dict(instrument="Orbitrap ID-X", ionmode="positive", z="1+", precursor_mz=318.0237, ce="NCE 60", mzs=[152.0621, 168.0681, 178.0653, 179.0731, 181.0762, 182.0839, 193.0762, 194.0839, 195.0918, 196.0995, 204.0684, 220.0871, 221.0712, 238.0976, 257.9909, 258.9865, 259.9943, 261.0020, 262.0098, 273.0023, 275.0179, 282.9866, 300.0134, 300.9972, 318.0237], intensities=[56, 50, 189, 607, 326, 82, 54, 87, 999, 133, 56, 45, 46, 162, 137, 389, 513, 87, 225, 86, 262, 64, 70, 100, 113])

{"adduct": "[M+H]+", "neutral_mass": "317.0164", "formula": "C14H12BrN3O", "precursor_ion": "C14H13BrN3O+", "neutral_losses": "CHNO (isocyanic acid) to 275.0179", "name": "6-(2-amino-5-bromopyridin-3-yl)-3,4-dihydroisoquinolin-1(2H)-one", "smiles": "Nc1ncc(Br)cc1-c1ccc2c(c1)CCNC2=O"}
